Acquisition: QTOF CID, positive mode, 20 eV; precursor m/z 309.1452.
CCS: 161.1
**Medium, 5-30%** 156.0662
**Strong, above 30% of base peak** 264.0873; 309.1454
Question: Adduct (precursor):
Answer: [M+H]+
Question: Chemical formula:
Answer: C15H20N2O5
Question: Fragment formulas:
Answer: 264.0873 C13H14NO5+; 156.0662 C7H10NO3+
Question: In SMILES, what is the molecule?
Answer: CN(C)CCN(CC(=O)O)C(=O)C1COc2ccccc2O1
